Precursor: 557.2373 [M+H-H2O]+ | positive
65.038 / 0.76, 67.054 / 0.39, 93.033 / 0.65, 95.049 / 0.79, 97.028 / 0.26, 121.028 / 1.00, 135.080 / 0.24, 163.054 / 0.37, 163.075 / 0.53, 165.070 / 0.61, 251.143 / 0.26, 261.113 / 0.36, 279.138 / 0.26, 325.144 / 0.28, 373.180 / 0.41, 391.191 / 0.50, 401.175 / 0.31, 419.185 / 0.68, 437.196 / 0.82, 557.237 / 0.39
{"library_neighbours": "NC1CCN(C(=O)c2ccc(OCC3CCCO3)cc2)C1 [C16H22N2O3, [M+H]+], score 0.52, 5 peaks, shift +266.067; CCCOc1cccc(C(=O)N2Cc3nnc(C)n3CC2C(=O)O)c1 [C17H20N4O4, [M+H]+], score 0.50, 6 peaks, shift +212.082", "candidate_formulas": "C30H38O11 (-1.4 ppm), C19H39F5N6O4S2 (+2.0 ppm), C30H40ClF4O2P (+2.7 ppm); 258 CHNOPSFCl formulas within 5 ppm", "formula": "C30H38O11", "fragments": "437.196 C26H29O6+, 419.185 C26H27O5+, 121.028 C7H5O2+, 95.049 C6H7O+, 65.038 C5H5+", "class": "Lipids and lipid-like molecules > Prenol lipids", "np_class": "Terpenoids > Triterpenoids > Limonoids", "smiles": "CC(=O)OC1CC(O)C23COC(O)C1(C)C2CC(O)C1(C)C2C(=O)CC(c4ccoc4)C2(C)C(OC(C)=O)C(=O)C13", "name": "Isochuanliansu", "main_family": "Meliaceae", "instrument": "Orbitrap ID-X, MSn scans merged into one pseudo-MS2", "collision_energy": "NCE 20/30/40/60 merged"}
